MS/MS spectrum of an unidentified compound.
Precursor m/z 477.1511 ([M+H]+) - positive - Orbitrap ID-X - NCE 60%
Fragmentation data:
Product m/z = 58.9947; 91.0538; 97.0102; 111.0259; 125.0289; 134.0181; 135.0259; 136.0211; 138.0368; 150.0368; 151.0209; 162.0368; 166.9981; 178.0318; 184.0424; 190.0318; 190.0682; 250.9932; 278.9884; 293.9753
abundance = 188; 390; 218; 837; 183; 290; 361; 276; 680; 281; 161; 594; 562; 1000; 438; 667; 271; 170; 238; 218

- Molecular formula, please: C23H28N2O5S2
- Tentative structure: c1(CCC(NC2CSC(c3cccs3)CN(CC(=O)O)C2=O)C(=O)OCC)ccccc1
- Can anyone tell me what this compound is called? Temocapril
